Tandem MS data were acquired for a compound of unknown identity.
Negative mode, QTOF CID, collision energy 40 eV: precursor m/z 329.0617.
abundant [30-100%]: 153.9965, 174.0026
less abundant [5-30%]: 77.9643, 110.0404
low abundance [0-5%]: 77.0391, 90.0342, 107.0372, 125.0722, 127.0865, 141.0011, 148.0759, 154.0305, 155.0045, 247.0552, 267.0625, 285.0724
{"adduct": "[M-H]-", "formula": "C13H15FN2O5S", "smiles": "NC(=O)C1CCC(NS(=O)(=O)c2ccc(C(=O)O)cc2F)C1"}
